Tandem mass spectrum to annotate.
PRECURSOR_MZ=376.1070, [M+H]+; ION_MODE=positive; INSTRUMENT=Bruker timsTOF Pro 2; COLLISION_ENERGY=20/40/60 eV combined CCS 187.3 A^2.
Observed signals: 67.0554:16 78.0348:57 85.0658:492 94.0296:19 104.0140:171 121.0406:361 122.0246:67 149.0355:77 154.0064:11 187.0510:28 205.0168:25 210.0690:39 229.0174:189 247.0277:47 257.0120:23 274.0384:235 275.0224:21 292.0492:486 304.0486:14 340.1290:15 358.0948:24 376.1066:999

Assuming [M+H]+, what neutral mass results? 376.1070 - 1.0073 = 375.0997 Da.
The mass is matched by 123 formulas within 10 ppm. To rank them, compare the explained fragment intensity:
C16H23ClNO5P -1.4 ppm, 100%
C17H23Cl2NO4 -1.8 ppm, 100%
C18H18ClN3O4 +3.0 ppm, 100%
Equal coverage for C18H18ClN3O4 and C17H23Cl2NO4 in the MS/MS; the formula we report is C18H18ClN3O4 (+3.0 ppm, RDBE 11).
Annotated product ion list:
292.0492 C13H11ClN3O3+, loss of C5H8O
274.0384 C13H9ClN3O2+, loss of C5H10O2
247.0277 C12H8ClN2O2+, loss of C6H11NO2
229.0174 C12H6ClN2O+, loss of C6H13NO3
210.0690 C11H13ClNO+, loss of C7H6N2O3
104.0140 C6H2NO+, loss of C12H17ClN2O3
85.0658 C5H9O+, loss of C13H10ClN3O3
78.0348 C5H4N+, loss of C13H15ClN2O4
Possible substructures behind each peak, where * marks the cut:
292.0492 *Oc1ccc(Cl)cc1NC(=O)c1cccc(C(N)=O)n1
274.0384 *c1ccc(Cl)cc1NC(=O)c1cccc(C(N)=O)n1
247.0277 *Oc1ccc(Cl)cc1NC(=O)c1cccc(*)n1
229.0174 *c1cccc(C(=O)Nc2cc(Cl)ccc2*)n1
ID: N(C(=O)c1cccc(C(N)=O)n1)c1cc(Cl)ccc1OCC1CCCO1  FORMULA: C18H18ClN3O4
